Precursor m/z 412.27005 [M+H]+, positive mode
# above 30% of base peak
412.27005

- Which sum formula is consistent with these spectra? C23H33N5O2
- MS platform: Orbitrap ID-X
- Collision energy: 20% (normalized)
